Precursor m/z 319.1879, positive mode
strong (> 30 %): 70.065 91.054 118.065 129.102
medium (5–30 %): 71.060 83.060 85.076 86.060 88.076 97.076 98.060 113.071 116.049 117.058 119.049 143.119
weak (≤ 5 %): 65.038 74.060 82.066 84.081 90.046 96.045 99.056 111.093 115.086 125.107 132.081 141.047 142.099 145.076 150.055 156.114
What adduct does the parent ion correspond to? [M+H]+. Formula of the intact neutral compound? C15H22N6O2. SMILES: c1cc(-c2nnn(CC(=O)N(C)CC(O)CNC)n2)ccc1C. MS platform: Bruker timsTOF Pro 2. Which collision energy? 60 eV. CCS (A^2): 180.4.
